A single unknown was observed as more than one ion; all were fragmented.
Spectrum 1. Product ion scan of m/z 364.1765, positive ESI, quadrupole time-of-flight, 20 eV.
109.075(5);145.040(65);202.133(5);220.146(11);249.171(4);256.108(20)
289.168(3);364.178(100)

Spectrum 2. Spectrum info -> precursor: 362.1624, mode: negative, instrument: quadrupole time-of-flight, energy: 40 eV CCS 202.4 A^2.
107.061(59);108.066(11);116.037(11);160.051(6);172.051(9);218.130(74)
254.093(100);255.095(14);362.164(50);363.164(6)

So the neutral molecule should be 363.1692 from 364.1765 as [M+H]+, 363.1697 from 362.1624 as [M-H]-.
FORMULA: C20H21N5O2
FRAGMENTS: from the [M-H]- precursor, 254.093 C14H12N3O2-; 218.130 C12H16N3O-; 172.051 C9H6N3O-; 116.037 C7H4N2-; 107.061 C6H7N2-
SMILES: Cc1ccc(NC(=O)C2CCN(C(=O)c3ccc4[nH]cnc4c3)CC2)nc1
